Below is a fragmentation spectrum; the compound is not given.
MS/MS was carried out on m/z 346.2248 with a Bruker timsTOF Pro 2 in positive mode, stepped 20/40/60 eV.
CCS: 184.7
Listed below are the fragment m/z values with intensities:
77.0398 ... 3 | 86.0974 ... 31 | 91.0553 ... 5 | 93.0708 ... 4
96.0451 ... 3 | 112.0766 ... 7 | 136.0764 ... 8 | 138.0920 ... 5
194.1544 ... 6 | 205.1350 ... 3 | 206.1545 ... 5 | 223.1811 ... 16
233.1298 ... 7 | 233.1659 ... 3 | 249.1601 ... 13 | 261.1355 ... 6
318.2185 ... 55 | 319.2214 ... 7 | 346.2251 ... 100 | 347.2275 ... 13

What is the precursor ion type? [M+H]+. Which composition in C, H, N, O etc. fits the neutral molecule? C18H27N5O2. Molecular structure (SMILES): CCn1nncc1C(=O)N1CCC2(CC1)CC2C(=O)N1CCCCC1. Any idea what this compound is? 6-(1-ethyl-1H-1,2,3-triazole-5-carbonyl)-1-(piperidine-1-carbonyl)-6-azaspiro[2.5]octane.
